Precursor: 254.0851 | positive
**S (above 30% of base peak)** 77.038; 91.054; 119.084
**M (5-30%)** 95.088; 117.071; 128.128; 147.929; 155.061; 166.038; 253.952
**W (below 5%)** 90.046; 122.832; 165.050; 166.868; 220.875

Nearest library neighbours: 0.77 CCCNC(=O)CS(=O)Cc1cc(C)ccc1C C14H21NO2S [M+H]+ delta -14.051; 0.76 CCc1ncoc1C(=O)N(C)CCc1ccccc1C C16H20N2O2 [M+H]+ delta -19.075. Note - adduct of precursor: [M+H-H2O]+. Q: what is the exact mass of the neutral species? 271.0878. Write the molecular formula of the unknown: C12H17NO4S. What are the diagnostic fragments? 77.038 = phenyl. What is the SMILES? Cc1cc(C)c(S(=O)(=O)NCCC(=O)O)c(C)c1. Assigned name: 3-(2,4,6-trimethylbenzenesulfonamido)propanoic acid. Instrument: Bruker timsTOF Pro 2. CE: 40 eV. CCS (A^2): 157.8.
